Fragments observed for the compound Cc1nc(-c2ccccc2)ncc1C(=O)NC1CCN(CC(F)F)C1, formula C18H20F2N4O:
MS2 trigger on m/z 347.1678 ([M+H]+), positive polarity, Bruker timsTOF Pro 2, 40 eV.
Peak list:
mass 134.0784 RelativeIntensity 0.04, mass 142.0656 RelativeIntensity 0.05, mass 156.0454 RelativeIntensity 0.02, mass 169.0770 RelativeIntensity 0.19, mass 197.0718 RelativeIntensity 1.00
